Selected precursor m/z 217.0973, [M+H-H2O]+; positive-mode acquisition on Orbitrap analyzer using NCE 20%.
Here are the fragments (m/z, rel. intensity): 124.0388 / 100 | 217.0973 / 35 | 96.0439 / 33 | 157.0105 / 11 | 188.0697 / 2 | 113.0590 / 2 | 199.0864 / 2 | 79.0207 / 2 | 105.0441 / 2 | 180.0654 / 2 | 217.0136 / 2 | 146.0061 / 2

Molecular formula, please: C12H14N2O3. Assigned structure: O=C(O)C1CCCN(C(=O)c2ccccn2)C1.
